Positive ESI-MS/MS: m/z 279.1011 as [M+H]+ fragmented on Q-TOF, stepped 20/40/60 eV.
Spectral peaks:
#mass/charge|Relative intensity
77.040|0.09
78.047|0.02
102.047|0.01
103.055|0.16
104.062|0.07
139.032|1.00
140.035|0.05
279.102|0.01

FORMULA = C13H15ClN4O
SMILES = Cc1cc(Cl)ccc1Cn1cc(C(=O)N(C)C)nn1
